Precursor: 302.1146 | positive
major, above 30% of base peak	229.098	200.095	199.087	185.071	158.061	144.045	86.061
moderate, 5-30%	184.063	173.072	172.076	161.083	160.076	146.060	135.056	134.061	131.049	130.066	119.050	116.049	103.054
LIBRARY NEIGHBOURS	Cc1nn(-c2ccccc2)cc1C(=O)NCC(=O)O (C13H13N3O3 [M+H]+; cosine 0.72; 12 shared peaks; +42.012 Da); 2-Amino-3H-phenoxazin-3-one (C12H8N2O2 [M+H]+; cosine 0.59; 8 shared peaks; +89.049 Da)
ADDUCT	[M+H]+
CANDIDATE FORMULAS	C7H17ClFN7O3 (+2.6 ppm), C15H15N3O4 (+3.5 ppm), C9H17F2N3O6 (-4.0 ppm), C15H16ClN5 (-7.0 ppm); 39 CHNOPSFCl formulas within 10 ppm
FORMULA	C15H15N3O4
PRECURSOR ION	C15H16N3O4+
GROUPS	carboxylic acid, phenol, benzene ring, morpholine
NAME	5-[2-(3-hydroxyphenyl)morpholin-4-yl]pyrazine-2-carboxylic acid
SMILES	O=C(O)c1cnc(N2CCOC(c3cccc(O)c3)C2)cn1
INSTRUMENT	Bruker timsTOF Pro 2
COLLISION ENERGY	40 eV
CCS	172.7
